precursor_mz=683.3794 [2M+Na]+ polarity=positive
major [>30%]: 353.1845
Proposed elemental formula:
C19H26N2O3
Parent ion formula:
C38H52N4NaO6+
Which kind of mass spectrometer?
Bruker timsTOF Pro 2
Collision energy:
20/40/60 eV combined
Collision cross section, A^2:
252.9
